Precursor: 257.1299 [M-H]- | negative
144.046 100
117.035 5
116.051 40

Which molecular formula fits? C15H18N2O2. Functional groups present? amide, benzene ring, pyridine. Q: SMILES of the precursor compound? CC(C)(C)CNC(=O)c1cc2ccccc2c(=O)[nH]1. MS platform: Bruker timsTOF Pro 2. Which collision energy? 60 eV. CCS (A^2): 167.0.
